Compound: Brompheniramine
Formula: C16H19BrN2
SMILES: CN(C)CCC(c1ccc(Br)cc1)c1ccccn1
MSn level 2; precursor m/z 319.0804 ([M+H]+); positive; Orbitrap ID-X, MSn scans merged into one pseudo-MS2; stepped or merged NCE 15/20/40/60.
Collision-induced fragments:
118.0651 [87][C8H8N+] 139.0543 [76] 166.0652 [121][C12H8N+] 167.0730 [841][C12H9N+] 180.0809 [85][C13H10N+]
194.0965 [109][C14H12N+] 274.0228 [999][C14H13BrN+] 319.0805 [118][C16H20BrN2+]
